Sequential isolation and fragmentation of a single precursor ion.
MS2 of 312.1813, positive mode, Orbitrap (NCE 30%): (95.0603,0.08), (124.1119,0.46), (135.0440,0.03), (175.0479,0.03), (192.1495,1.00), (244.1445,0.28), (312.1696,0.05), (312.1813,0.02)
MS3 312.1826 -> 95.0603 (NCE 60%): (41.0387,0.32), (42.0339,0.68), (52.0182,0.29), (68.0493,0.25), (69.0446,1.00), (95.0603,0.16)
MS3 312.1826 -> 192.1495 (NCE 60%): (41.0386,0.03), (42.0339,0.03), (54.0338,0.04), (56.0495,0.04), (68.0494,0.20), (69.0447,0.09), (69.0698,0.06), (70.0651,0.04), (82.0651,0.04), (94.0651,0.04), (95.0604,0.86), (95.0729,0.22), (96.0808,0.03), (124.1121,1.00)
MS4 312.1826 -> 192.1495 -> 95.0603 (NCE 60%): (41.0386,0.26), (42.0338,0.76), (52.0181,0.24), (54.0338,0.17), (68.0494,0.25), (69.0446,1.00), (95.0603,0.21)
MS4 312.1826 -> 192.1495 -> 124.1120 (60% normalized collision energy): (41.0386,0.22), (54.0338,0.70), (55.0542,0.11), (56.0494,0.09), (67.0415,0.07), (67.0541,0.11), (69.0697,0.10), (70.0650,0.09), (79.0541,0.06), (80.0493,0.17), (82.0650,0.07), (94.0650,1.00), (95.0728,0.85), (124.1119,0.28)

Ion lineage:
C17H22N5O+ -(C12H15N3O)-> C5H7N2+
C17H22N5O+ -(C6H4N2O)-> C11H18N3+ -(C6H11N)-> C5H7N2+
C17H22N5O+ -(C6H4N2O)-> C11H18N3+ -(C3H4N2)-> C8H14N+
Which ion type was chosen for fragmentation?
[M+H]+
What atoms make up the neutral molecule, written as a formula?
C17H21N5O
Best-matching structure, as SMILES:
N#Cc1ccnc(OCC2CCN(CCn3cccn3)CC2)c1
